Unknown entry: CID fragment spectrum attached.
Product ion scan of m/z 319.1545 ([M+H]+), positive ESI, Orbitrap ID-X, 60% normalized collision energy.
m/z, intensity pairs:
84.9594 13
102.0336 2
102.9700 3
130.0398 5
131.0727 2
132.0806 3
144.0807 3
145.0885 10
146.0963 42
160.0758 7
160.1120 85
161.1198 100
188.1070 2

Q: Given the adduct [M+H]+, what is the neutral mass? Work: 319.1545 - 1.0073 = 318.1472 Da.
Candidates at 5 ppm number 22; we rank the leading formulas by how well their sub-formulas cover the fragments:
C19H18N4O -2.6 ppm, 94%
C12H15FN10 +2.2 ppm, 91%
C11H20ClFN8 -3.5 ppm, 91%
C9H16F2N10O -1.4 ppm, 90%
C12H23N4O4P +4.8 ppm, 90%
Under C19H18N4O, m/z 160.0758 reads as C10H10NO+; under C12H15FN10 it has no valid formula.
The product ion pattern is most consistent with C19H18N4O (mass error -2.6 ppm, RDBE 13).
Assigned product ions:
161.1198 C11H15N+, loss of C8H4N3O
160.1120 C11H14N+, loss of C8H5N3O
160.0758 C10H10NO+, loss of C9H9N3
146.0963 C10H12N+, loss of C9H7N3O
145.0885 C10H11N+, loss of C9H8N3O
130.0398 C7H4N3+, loss of C12H15NO
In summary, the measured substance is Cc1cc(C)c2c(c1)CCCN2C(=O)c1nnc2ccccc2n1, of composition C19H18N4O.
